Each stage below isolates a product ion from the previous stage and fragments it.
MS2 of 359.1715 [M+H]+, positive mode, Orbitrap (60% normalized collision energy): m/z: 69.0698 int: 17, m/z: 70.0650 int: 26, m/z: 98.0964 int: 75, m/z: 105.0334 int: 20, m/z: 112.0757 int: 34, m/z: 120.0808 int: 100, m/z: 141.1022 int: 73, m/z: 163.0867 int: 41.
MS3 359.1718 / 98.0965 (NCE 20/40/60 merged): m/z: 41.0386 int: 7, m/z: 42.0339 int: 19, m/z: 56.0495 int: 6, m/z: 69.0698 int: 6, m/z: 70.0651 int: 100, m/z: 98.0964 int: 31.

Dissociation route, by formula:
C18H23N4O4+, minus C12H11N3O4 gives C6H12N+
Formula: C18H22N4O4
Smiles: CCC1(CC)NC(=O)N(CC(=O)Nc2ccc3c(c2)C(=O)NCC3)C1=O
